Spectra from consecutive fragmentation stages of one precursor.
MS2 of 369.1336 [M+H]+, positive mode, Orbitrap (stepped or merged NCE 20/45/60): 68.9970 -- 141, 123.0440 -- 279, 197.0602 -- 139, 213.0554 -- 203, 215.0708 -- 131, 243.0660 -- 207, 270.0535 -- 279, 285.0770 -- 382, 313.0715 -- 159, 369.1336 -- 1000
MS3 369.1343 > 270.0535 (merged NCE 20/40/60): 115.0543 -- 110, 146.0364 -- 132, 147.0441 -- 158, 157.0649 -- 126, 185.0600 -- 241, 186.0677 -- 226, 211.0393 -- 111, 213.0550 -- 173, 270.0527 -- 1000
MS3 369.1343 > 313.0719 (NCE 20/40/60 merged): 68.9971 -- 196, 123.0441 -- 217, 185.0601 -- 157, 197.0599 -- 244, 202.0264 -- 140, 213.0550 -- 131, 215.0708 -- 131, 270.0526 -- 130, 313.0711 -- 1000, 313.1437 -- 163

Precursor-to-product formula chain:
C21H21O6+ -(C6H11O)-> C15H10O5+
C21H21O6+ -(C4H8)-> C17H13O6+
Question: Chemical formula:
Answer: C21H20O6
Question: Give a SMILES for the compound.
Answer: COc1c(CC=C(C)C)c(O)cc2oc(=O)c(-c3ccc(O)cc3O)cc12
Question: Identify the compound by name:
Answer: Glycycoumarin
Question: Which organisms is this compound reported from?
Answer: Glycyrrhiza uralensis, Glycyrrhiza glabra, Glycyrrhiza aspera, Glycyrrhiza inflata
